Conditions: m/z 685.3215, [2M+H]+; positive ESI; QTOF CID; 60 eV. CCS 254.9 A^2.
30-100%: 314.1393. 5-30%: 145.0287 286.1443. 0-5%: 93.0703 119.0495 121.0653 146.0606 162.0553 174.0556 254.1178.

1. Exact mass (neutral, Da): 342.1580
2. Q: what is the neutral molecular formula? C19H22N2O4
3. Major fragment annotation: 314.1393 C18H20NO4+; 286.1443 C17H20NO3+; 145.0287 C9H5O2+
4. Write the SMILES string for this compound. COC(=O)C1CN(C(=O)C2CNC(=O)c3ccccc32)CC1C1CC1
